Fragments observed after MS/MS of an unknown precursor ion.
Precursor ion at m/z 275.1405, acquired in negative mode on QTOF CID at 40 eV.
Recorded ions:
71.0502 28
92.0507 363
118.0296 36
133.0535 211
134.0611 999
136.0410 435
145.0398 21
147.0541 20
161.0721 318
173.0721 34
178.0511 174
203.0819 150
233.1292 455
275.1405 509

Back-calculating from [M-H]-, 275.1405 + 1.0073 yields a neutral mass of 276.1478 Da.
Mass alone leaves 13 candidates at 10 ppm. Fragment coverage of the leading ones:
C15H20N2O3 +1.4 ppm, 99%
C9H21N6O2P +5.1 ppm, 88%
C8H17FN8O2 +7.0 ppm, 94%
Highest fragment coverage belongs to C15H20N2O3, which deviates by +1.4 ppm and has RDBE 7.
Fragments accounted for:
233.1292 C13H17N2O2-, loss of ketene (C2H2O)
161.0721 C9H9N2O-, loss of C6H10O2
134.0611 C8H8NO-, loss of C7H11NO2
133.0535 C8H7NO-, loss of C7H12NO2
92.0507 C6H6N-, loss of C9H13NO3
Candidate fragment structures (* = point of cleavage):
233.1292 *Nc1cccc(C(=O)N2CCOCC2(C)C)c1
134.0611 *c1cccc(NC(C)=O)c1
133.0535 *c1cccc(NC(C)=O)c1
92.0507 *Nc1cccc(*)c1
Candidate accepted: CC(=O)Nc1cccc(C(=O)N2CCOCC2(C)C)c1, C15H20N2O3.
